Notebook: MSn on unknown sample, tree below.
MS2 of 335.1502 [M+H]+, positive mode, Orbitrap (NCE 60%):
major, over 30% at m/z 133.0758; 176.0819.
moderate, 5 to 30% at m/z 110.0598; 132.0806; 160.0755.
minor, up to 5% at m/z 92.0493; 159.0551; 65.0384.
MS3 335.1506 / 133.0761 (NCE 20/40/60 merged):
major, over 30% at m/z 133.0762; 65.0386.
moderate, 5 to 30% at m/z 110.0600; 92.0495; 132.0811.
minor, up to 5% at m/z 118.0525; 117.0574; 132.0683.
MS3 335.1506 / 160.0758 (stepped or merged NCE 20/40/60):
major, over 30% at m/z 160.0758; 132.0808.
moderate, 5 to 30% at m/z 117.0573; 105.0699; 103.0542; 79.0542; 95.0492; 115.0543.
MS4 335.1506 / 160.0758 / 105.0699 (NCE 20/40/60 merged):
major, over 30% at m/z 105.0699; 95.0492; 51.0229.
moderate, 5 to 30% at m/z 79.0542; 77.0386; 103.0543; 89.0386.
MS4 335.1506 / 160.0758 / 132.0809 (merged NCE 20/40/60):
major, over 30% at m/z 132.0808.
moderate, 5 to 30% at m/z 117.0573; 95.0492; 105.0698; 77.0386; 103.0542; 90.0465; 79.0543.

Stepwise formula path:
C19H19N4O2+, minus C11H10N2O2 gives C8H9N2+
C19H19N4O2+, minus C9H9N3O gives C10H10NO+, minus C2HNO gives C8H9+
C19H19N4O2+, minus C9H9N3O gives C10H10NO+, minus CO gives C9H10N+
{"formula": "C19H18N4O2", "smiles": "Cc1ccc2ncc(C(=O)NC(C)c3ccc4c(c3)CC(=O)N4)n2c1", "name": "6-methyl-N-[1-(2-oxo-2,3-dihydro-1H-indol-5-yl)ethyl]imidazo[1,2-a]pyridine-3-carboxamide"}
